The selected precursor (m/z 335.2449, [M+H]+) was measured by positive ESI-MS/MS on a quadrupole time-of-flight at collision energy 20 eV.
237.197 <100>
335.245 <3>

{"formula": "C18H30N4O2", "fragments": "237.197 C14H25N2O+", "smiles": "CCc1nnc(C(C)N2CCC(NC(=O)C3CCCCC3)CC2)o1"}
